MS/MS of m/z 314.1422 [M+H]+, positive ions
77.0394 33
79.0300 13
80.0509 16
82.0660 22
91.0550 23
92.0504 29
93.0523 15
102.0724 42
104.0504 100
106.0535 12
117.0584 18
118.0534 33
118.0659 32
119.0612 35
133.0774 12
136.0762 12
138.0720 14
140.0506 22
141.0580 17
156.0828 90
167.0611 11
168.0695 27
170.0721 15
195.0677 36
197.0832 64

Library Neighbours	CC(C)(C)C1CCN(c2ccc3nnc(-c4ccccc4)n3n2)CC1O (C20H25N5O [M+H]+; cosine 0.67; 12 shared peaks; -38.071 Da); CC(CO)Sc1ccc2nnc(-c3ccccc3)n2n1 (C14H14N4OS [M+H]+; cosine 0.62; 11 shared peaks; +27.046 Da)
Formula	C16H16FN5O
Fragments	118.0659 C5H9FNO+, 104.0504 C4H7FNO+, 102.0724 C5H9FN+, 91.0550 C4H8FO+, 82.0660 C5H8N+
Groups	alcohol; benzene ring; pyrrolidine
Smiles	C1(CO)CC(F)CN1c1ccc2nnc(-c3ccccc3)n2n1
Instrument	Bruker timsTOF Pro 2
Collision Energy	60 eV
Ccs	172.0
